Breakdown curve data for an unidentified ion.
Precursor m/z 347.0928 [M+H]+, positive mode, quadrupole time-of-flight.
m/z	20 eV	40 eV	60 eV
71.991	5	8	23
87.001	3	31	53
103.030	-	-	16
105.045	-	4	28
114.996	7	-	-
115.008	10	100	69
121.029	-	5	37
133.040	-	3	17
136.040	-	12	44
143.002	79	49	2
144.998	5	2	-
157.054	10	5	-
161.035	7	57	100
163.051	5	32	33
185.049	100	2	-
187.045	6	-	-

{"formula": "C14H14N6O3S", "smiles": "CC(C)n1nnnc1SCc1nc(-c2ccc3c(c2)OCO3)no1"}
